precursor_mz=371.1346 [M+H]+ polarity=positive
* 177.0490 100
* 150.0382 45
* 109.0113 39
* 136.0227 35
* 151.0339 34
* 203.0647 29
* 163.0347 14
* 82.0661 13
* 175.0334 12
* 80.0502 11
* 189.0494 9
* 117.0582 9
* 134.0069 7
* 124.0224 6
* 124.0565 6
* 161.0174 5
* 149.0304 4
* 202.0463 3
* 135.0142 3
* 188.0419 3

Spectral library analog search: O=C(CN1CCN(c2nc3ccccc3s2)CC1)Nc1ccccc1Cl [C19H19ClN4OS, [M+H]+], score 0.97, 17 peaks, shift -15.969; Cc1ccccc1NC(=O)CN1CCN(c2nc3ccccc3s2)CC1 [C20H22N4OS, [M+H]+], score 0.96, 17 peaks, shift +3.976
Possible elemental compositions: C14H14F4N8 (-1.2 ppm), C19H19FN4OS (+2.6 ppm), C11H24ClN6O4P (-3.2 ppm); 111 CHNOPSFCl formulas within 10 ppm
What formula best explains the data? C19H19FN4OS
Main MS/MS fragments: 124.0565 C7H7FN+, 82.0661 C5H8N+
Does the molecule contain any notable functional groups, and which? amide; tertiary amine; benzene ring; piperazine; thiazole; aryl fluoride
2D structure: O=C(CN1CCN(c2nc3ccccc3s2)CC1)Nc1ccc(F)cc1
MS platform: Bruker timsTOF Pro 2
CE: 60 eV
Collision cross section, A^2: 191.1
